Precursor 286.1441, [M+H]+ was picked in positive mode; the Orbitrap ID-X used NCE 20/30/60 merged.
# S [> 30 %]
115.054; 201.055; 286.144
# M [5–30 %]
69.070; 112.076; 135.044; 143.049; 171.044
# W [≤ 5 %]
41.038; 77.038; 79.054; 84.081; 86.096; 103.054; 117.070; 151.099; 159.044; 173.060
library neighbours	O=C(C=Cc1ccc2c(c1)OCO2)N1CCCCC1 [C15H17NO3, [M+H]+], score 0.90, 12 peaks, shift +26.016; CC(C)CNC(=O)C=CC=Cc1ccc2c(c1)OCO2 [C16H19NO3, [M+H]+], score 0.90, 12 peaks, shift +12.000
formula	C17H19NO3
diagnostic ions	84.081 = tetrahydropyridinium (piperidine type)
class	Alkaloids and derivatives
name	piperine
smiles	O=C(C=CC=Cc1ccc2c(c1)OCO2)N1CCCCC1
reported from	Piper nigrum, Piper longum and 15 more
